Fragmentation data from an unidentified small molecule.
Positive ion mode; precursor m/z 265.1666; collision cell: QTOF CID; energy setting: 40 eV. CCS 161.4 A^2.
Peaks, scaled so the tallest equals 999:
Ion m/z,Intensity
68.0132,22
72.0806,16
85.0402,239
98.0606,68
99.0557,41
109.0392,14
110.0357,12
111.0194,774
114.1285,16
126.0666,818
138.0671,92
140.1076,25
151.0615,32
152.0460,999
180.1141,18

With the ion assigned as [M+H]+, the free molecule has mass 265.1666 - 1.0073 = 264.1593.
Mass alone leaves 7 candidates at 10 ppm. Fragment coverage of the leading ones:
C13H20N4O2 +2.6 ppm, 100%
C11H25N2O3P -3.6 ppm, 75%
C12H25ClN2O2 -4.3 ppm, 37%
C8H21ClN8 +5.9 ppm, 49%
Best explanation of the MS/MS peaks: C13H20N4O2 (+2.6 ppm, RDBE 6).
Breaking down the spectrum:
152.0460 C6H6N3O2+, loss of C7H15N
151.0615 C6H7N4O+, loss of C7H14O
126.0666 C5H8N3O+, loss of C8H13NO
99.0557 C4H7N2O+, loss of C9H14N2O
98.0606 C5H8NO+, loss of C8H13N3O
Portions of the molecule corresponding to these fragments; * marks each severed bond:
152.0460 *C(=O)Nc1cc(OC)ncn1
126.0666 *Nc1cc(OC)ncn1
99.0557 *NC(=O)N(*)CCC
Taken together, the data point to CCCN(CC1CC1)C(=O)Nc1cc(OC)ncn1 (C13H20N4O2).
